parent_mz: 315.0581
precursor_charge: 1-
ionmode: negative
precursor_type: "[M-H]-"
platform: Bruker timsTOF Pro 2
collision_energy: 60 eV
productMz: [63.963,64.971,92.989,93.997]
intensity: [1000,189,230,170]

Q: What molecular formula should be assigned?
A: C13H17ClN2O3S
Q: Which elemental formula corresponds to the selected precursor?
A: C13H16ClN2O3S-
Q: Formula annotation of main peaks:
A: 93.997 CH4NO2S-, 92.989 CH3NO2S-, 64.971 HO2S-, 63.963 O2S-
Q: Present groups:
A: amide; sulfonamide; benzene ring; pyrrolidine; aryl chloride
Q: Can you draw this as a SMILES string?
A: CNS(=O)(=O)CC1CCCN1C(=O)c1cccc(Cl)c1
Q: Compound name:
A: 1-[1-(3-chlorobenzoyl)pyrrolidin-2-yl]-N-methylmethanesulfonamide
